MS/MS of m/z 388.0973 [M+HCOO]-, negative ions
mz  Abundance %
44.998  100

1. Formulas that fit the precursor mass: C17H17N3O3S (+0.1 ppm), C16H19ClFNO4 (+1.3 ppm), C18H10FN7 (+2.7 ppm), C14H18FN3O4S (-3.2 ppm); 38 CHNOPSFCl formulas within 5 ppm
2. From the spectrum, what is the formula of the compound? C17H17N3O3S
3. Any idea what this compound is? 3-{[2-OXO-5-(PYRROLIDINE-1-SULFONYL)-1,2-DIHYDROPYRIDIN-1-YL]METHYL}BENZONITRILE
4. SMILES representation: N#Cc1cccc(Cn2cc(S(=O)(=O)N3CCCC3)ccc2=O)c1
5. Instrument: Orbitrap ID-X
6. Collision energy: merged NCE 15/20/60
